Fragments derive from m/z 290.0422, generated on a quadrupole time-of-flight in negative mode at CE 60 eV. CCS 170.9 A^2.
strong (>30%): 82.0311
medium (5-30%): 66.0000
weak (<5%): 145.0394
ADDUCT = [M-H]-
NEUTRAL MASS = 291.0491
CANDIDATE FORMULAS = C12H9N3O6 (+1.2 ppm), C13H5N7O2 (-3.4 ppm), C6H10F4N5O2P (-4.6 ppm), C7H10ClF4N5O (-5.2 ppm), C12H9F4NO3 (-8.2 ppm); 52 CHNOPSFCl formulas within 10 ppm
FORMULA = C12H9N3O6
PRECURSOR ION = C12H8N3O6-
GROUPS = carboxylic acid; amide; nitro; benzene ring
SMILES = c1(NC(=O)c2cc(C)on2)cc(C(=O)O)cc([N+](=O)[O-])c1
